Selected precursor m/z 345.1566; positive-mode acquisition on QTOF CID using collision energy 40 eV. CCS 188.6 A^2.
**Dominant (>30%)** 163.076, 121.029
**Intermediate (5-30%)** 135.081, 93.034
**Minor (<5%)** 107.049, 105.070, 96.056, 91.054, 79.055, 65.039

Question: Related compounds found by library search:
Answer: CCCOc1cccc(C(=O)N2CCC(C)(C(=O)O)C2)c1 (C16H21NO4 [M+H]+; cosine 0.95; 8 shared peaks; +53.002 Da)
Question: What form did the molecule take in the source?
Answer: [M+H]+
Question: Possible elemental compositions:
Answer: C17H20N4O4 (+2.5 ppm), C11H21N8O3P (+5.5 ppm), C12H26F2N4OS2 (-6.6 ppm), C17H21ClN6 (-6.7 ppm); 60 CHNOPSFCl formulas within 10 ppm
Question: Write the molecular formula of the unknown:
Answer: C17H20N4O4
Question: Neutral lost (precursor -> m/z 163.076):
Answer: C7H10N4O2
Question: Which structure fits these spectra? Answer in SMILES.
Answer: CCCOc1cccc(C(=O)N2Cc3nnc(C)n3CC2C(=O)O)c1
Question: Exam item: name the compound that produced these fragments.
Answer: 3-methyl-7-(3-propoxybenzoyl)-5H,6H,7H,8H-[1,2,4]triazolo[4,3-a]pyrazine-6-carboxylic acid
